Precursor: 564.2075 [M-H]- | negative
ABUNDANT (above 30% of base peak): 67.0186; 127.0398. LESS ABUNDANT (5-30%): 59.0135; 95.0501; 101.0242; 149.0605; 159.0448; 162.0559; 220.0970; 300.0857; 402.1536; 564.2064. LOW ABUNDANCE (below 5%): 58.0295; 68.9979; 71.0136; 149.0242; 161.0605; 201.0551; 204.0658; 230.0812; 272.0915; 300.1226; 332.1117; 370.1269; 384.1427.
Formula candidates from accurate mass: C21H36N5O11P (-0.2 ppm), C27H35NO12 (-2.0 ppm), C17H37Cl2F4N7O5 (-3.8 ppm), C20H33ClFN9O7 (-4.9 ppm); 236 CHNOPSFCl formulas within 5 ppm
Determine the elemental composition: C27H35NO12
Label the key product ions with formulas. 127.0398 C6H7O3-, 95.0501 C6H7O-, 67.0186 C4H3O-
To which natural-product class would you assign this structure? Alkaloids; Tyrosine alkaloids; Terpenoid tetrahydroisoquinoline alkaloids
Tentative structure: C=CC1C(OC2OC(CO)C(O)C(O)C2O)OC=C(C(=O)OC)C1CC1c2cc(O)c(O)cc2CCN1C(C)=O
Any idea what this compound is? Ipecoside
Common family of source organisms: Rubiaceae
Which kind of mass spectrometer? Orbitrap ID-X
CE: NCE 20/30/60 merged
